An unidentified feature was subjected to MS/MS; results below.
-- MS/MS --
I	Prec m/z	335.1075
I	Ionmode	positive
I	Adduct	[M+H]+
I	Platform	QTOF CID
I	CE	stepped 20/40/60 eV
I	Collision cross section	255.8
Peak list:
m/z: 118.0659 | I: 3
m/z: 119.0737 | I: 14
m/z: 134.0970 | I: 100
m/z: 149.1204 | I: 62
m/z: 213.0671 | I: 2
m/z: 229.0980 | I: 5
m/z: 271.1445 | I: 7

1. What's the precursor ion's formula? C16H19N2O4S+
2. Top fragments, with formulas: 149.1204 C10H15N+; 134.0970 C9H12N+
3. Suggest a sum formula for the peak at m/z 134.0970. C9H12N+
4. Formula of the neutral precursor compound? C16H18N2O4S
5. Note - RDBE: 9
6. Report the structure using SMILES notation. CC(C)c1ccc(N(C)S(=O)(=O)c2cc(C(=O)O)ccn2)cc1
7. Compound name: 2-{methyl[4-(propan-2-yl)phenyl]sulfamoyl}pyridine-4-carboxylic acid
